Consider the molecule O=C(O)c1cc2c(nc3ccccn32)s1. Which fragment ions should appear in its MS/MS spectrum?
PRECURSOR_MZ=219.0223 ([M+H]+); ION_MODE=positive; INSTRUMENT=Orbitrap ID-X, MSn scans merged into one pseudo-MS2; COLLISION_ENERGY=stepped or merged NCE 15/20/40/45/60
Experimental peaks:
219.022 100 C10H7N2O2S+
175.032 37 C9H7N2S+
96.044 28
131.060 12
174.025 9 C9H6N2S+
68.979 9
78.034 7
142.053 6
143.060 4
173.017 3 C9H5N2S+
70.995 3
51.023 2
